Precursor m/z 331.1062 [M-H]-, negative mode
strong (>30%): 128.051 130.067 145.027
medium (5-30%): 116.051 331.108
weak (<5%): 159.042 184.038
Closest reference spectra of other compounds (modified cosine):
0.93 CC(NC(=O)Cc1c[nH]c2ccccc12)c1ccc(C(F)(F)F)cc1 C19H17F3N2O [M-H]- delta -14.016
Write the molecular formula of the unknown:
C18H15F3N2O
Precursor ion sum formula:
C18H14F3N2O-
From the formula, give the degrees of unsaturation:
11
Molecular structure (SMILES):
O=C(Cc1c[nH]c2ccccc12)NCc1cccc(C(F)(F)F)c1
Which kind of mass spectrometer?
Bruker timsTOF Pro 2
Which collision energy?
40 eV
Collision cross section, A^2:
174.3
